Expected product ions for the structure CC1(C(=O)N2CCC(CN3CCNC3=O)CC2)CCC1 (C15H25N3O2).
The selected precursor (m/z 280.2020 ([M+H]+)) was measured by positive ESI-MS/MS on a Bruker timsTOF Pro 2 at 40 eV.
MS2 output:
s > 30 %: 69.0705 [C5H9+], 96.0812 [C6H10N+], 98.0970 [C6H12N+], 99.0556 [C4H7N2O+], 167.1183 [C9H15N2O+], 184.1448 [C9H18N3O+]
m 5–30 %: 166.1338 [C9H16N3+], 182.1293 [C9H16N3O+]
